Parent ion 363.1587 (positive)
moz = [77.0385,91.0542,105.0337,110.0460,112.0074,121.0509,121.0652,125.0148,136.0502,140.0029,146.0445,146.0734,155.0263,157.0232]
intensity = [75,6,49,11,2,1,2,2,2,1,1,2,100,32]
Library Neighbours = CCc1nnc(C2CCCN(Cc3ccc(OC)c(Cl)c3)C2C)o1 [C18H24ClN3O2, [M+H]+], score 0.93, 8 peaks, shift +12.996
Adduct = [M+H]+
Candidate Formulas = C11H22F4N6OS (+0.6 ppm), C18H23ClN4O2 (+1.3 ppm), C10H27ClN6O4S (+3.1 ppm), C16H28ClN2O3P (-3.3 ppm), C16H22ClF3N4 (+8.0 ppm); 87 CHNOPSFCl formulas within 10 ppm
Formula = C18H23ClN4O2
Precursor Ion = C18H24ClN4O2+
Fragments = 155.0263 C8H8ClO+, 105.0337 C7H5O+, 91.0542 C7H7+, 77.0385 C6H5+
Rdbe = 9
Smiles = CCOc1ccnc(N2CCN(Cc3ccc(OC)c(Cl)c3)CC2)n1
Instrument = Bruker timsTOF Pro 2
Collision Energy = 60 eV
Ccs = 195.7
